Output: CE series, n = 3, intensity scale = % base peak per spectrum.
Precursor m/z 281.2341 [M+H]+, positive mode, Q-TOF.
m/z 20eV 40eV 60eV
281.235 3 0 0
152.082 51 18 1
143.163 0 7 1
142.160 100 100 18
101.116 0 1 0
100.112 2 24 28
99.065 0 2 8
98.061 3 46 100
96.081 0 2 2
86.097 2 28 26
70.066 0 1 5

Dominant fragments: 152.082 C7H10N3O+; 142.160 C9H20N+; 100.112 C6H14N+; 86.097 C5H12N+
Write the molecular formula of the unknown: C15H28N4O
Structure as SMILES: CC(C)CN(Cc1nnc(N2CCCC2)o1)CC(C)C
